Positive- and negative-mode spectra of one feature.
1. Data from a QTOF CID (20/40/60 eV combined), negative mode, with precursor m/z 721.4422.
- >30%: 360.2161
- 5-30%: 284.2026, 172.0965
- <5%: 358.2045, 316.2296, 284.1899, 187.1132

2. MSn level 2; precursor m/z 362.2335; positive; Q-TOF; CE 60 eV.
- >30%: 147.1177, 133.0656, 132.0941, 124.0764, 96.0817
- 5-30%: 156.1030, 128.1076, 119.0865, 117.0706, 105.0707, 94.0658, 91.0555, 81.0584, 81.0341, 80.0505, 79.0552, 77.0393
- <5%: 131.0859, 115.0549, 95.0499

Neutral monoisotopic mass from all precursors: 361.2247 from 721.4422 as [2M-H]-; 361.2262 from 362.2335 as [M+H]+.
FORMULA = C21H31NO4
FRAGMENTS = from the [2M-H]- precursor, 360.2161 C21H30NO4-, 284.2026 C19H26NO-, 172.0965 C8H14NO3-
SMILES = COCC1(C(=O)O)CCCN(C(=O)CCc2ccc(C(C)(C)C)cc2)C1
NAME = 1-[3-(4-tert-butylphenyl)propanoyl]-3-(methoxymethyl)piperidine-3-carboxylic acid
